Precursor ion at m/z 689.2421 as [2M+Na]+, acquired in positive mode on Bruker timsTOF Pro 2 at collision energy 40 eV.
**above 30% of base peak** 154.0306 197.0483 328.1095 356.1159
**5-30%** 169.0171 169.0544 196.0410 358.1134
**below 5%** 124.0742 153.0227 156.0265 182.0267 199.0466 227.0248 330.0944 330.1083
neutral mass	333.1259
formula	C15H19N5O2S
precursor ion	C30H38N10NaO4S2+
groups	amide, thioether, benzene ring
smiles	O1CCCC1CNC(=O)CSc1nnnn1-c1ccccc1C
